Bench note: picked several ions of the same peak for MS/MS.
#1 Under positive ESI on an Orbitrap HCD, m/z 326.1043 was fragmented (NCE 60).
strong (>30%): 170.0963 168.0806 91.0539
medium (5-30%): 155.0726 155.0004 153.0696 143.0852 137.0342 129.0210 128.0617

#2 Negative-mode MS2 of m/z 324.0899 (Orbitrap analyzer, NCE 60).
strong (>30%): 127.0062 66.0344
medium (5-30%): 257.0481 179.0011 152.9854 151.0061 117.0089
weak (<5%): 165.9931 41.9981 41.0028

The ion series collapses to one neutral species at 325.0970 from 326.1043 as [M+H]+, 325.0972 from 324.0899 as [M-H]-.
{"formula": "C18H16ClN3O", "fragments": "from the [M+H]+ precursor, 170.0963 C12H12N+, 168.0806 C12H10N+, 155.0004 C6H4ClN2O+, 153.0696 C12H9+, 91.0539 C7H7+", "smiles": "O=C(Nc1ccc(Cl)nc1)C(Cc1ccccc1)n1cccc1"}
